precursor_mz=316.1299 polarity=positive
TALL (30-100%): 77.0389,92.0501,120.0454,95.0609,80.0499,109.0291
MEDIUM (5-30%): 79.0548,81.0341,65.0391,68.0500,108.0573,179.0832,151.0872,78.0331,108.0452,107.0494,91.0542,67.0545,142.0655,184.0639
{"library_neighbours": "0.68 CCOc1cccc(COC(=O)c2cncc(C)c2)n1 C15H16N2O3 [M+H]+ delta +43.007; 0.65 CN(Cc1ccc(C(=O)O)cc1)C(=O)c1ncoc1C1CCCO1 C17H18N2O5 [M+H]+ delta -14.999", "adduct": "[M+H]+", "formula": "C16H17N3O4", "diagnostic_ions": "77.0389 = phenyl", "groups": "carboxylic acid; amide; benzene ring", "smiles": "CCc1n[nH]c(=O)c(C(=O)Nc2ccc(C(=O)O)cc2)c1CC", "name": "4-(5,6-diethyl-3-oxo-2,3-dihydropyridazine-4-amido)benzoic acid", "instrument": "Bruker timsTOF Pro 2", "collision_energy": "60 eV", "ccs": "176.0"}
